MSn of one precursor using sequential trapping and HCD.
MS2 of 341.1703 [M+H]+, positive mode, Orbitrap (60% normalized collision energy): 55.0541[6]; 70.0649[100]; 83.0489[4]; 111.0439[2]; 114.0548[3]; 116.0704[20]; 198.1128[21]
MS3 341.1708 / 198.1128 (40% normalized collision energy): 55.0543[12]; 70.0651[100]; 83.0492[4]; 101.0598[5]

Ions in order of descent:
C16H25N2O6+, minus C6H9NO3 gives C10H16NO3+
FORMULA: C16H24N2O6
NAME: Miridesap
SMILES: O=C(O)C1CCCN1C(=O)CCCCC(=O)N1CCCC1C(=O)O
